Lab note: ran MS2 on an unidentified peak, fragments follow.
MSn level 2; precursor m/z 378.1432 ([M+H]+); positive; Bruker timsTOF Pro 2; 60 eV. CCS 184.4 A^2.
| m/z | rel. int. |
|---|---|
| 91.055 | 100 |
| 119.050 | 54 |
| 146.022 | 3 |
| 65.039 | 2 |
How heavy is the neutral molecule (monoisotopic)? 377.1351. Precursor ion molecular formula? C19H19F3N3O2+. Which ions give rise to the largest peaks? 119.050 C8H7O+. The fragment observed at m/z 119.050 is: C8H7O+. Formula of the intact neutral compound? C19H18F3N3O2. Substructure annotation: amide, benzene ring, pyridine, piperazine, trifluoromethyl. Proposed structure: Cc1ccc(C(=O)N2CCN(C(=O)c3ccc(C(F)(F)F)cn3)CC2)cc1.
